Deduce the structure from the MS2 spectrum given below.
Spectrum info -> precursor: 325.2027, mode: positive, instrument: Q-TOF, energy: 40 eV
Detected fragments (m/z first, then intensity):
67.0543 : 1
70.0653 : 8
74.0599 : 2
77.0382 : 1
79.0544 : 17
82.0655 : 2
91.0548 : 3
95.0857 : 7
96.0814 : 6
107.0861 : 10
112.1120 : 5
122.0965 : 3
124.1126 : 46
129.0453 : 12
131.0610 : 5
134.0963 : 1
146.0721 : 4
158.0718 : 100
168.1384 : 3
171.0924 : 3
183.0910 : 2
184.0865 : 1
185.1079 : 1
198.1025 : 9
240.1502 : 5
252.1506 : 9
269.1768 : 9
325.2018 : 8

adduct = [M+H]+
formula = C19H24N4O
smiles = CCC(=O)N1CCCC1C1CCCN1c1cnc2ccccc2n1
